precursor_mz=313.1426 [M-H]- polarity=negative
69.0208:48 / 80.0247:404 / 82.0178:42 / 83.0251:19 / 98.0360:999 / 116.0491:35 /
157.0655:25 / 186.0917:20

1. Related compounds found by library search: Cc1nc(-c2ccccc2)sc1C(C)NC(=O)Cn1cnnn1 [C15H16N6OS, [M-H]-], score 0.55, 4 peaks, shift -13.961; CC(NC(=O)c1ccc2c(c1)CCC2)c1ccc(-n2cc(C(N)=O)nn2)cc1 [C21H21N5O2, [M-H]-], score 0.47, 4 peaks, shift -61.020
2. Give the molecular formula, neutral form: C15H18N6O2
3. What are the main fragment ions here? 116.0491 C8H6N-, 69.0208 CHN4-
4. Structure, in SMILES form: O=C(Cn1cnnn1)NC(Cc1ccccc1)C(=O)NC1CC1
5. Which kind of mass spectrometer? Bruker timsTOF Pro 2
6. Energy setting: 60 eV
7. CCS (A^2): 174.2
